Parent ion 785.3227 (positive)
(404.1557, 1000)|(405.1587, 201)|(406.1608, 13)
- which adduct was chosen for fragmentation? [2M+Na]+
- Elemental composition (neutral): C19H22F3N3O2
- Which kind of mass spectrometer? Bruker timsTOF Pro 2
- Collision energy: stepped 20/40/60 eV
- Collision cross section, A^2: 277.6
